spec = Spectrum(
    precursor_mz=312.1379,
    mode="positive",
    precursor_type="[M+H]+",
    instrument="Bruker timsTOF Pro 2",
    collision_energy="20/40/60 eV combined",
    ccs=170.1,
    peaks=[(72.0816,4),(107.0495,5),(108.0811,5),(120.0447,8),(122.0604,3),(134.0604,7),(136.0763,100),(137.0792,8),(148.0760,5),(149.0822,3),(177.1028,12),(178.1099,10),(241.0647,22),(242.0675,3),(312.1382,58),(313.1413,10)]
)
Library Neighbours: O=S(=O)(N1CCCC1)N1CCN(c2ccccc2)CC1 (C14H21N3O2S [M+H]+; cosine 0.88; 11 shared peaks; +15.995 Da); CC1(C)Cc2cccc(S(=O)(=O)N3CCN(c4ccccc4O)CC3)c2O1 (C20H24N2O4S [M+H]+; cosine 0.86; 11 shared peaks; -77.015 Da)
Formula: C14H21N3O3S
Rdbe: 6
Smiles: C1CN(c2ccccc2O)CCN1S(=O)(=O)N1CCCC1
